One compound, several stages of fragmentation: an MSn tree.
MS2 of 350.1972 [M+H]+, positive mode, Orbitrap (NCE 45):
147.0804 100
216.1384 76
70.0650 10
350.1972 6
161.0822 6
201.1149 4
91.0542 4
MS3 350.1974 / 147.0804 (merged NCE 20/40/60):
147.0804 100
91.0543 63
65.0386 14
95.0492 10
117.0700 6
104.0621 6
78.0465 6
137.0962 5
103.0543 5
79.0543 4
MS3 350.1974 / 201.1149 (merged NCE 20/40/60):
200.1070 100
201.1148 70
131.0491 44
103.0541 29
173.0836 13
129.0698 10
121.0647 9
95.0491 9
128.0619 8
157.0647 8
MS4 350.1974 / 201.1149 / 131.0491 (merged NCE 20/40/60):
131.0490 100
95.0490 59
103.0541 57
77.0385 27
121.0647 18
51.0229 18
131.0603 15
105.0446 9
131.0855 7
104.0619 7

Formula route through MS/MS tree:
C20H24N5O+, minus C10H13N5 gives C10H11O+
C20H24N5O+, minus C7H9N4 gives C13H15NO+, minus C4H8N gives C9H7O+
Question: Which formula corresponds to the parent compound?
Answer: C20H23N5O
Question: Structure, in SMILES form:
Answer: CC(C)c1ccc(C(=O)N2CCN(c3cccc4nncn34)CC2)cc1
